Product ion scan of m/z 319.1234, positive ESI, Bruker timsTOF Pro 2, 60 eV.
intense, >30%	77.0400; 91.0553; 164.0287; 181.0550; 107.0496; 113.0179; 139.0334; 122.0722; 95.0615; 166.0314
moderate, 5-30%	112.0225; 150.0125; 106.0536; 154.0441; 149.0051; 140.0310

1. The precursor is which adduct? [M+H]+
2. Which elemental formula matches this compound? C15H18N4O2S
3. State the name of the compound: N-[4-(1-methyl-1H-pyrazol-4-yl)-1,3-thiazol-2-yl]-6-oxaspiro[2.5]octane-1-carboxamide
4. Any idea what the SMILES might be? Cn1cc(-c2csc(NC(=O)C3CC34CCOCC4)n2)cn1
